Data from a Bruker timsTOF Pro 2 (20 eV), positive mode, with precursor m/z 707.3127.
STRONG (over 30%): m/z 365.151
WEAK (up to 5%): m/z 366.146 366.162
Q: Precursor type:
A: [2M+Na]+
Q: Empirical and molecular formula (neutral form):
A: C17H19FN6O
Q: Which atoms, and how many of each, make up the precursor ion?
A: C34H38F2N12NaO2+
